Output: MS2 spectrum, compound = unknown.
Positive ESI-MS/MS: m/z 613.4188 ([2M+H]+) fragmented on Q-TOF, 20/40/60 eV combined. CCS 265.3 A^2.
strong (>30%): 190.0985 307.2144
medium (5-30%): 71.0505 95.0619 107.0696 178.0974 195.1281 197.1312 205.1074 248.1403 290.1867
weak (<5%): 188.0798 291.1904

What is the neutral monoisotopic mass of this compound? 306.2056
Deduce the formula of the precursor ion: C32H53N8O4+
List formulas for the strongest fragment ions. 307.2144 C16H27N4O2+; 290.1867 C16H24N3O2+; 248.1403 C13H18N3O2+; 205.1074 C10H13N4O+; 190.0985 C10H12N3O+; 178.0974 C9H12N3O+; 95.0619 C5H7N2+; 71.0505 C4H7O+
m/z 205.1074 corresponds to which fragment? C10H13N4O+
From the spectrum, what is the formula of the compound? C16H26N4O2
Anyone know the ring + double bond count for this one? 6
Please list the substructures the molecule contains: lactam, secondary amine, pyrazole
Suggested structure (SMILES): CC(C)OC1CC(NC2CCC(=O)NC2c2ccnn2C)C1
Can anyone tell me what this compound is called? (5R,6R)-6-(1-methyl-1H-pyrazol-5-yl)-5-{[3-(propan-2-yloxy)cyclobutyl]amino}piperidin-2-one
